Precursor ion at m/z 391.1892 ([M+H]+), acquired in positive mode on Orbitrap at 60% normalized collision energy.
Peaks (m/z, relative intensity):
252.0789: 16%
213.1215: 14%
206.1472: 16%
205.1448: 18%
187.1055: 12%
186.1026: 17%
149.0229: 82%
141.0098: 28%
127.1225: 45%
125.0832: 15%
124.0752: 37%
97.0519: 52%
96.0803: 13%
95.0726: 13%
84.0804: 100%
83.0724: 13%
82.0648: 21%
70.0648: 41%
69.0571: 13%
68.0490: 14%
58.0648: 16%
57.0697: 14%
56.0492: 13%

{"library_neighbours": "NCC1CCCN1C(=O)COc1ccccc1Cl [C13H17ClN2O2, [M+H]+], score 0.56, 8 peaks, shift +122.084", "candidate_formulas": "C20H27ClN4O2 (-0.8 ppm), C11H31N6O5PS (+1.3 ppm), C15H24F2N6O4 (-2.0 ppm), C18H26N6O2S (-4.8 ppm); 51 CHNOPSFCl formulas within 5 ppm", "formula": "C20H27ClN4O2", "fragments": "127.1225 C7H15N2+; 84.0804 C5H10N+; 70.0648 C4H8N+", "groups": "amide; tertiary amine; benzene ring; pyrazole; aryl chloride", "smiles": "Cc1cc(C)n(CCN2CCCN(C(=O)COc3ccc(Cl)cc3)CC2)n1"}
